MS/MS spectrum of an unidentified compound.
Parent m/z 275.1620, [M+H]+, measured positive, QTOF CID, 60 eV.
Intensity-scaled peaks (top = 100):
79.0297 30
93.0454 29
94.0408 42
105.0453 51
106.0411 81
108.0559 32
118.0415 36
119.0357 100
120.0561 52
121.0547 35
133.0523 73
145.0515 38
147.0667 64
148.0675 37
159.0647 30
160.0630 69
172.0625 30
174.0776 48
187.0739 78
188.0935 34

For [M+H]+ the neutral molecule weighs 275.1620 - 1.0073 = 274.1547.
Q: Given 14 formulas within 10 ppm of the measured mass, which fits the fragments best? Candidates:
C13H18N6O +1.9 ppm, 90%
C10H19FN6O2 -2.3 ppm, 28%
C11H23N4O2P -4.2 ppm, 17%
C12H22N2O5 +6.8 ppm, 18%
Result: C13H18N6O explains the most MS/MS signal at +1.9 ppm, RDBE 8.
Sub-formulas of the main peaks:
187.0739 C8H7N6+, loss of C5H12O
160.0630 C7H6N5+, loss of C6H13NO
147.0667 C7H7N4+, loss of C6H12N2O
133.0523 C6H5N4+, loss of C7H14N2O
120.0561 C6H6N3+, loss of C7H13N3O
119.0357 C5H3N4+, loss of C8H16N2O
106.0411 C5H4N3+, loss of C8H15N3O
Bond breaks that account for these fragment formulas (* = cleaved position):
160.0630 *c1ncnc(-n2cccn2)c1N
147.0667 *c1ncnc(-n2cccn2)c1*
The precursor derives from 4-(2-methyl-1,4-oxazepan-4-yl)-6-(1H-pyrazol-1-yl)pyrimidin-5-amine (C13H18N6O), SMILES CC1CN(c2ncnc(-n3cccn3)c2N)CCCO1.
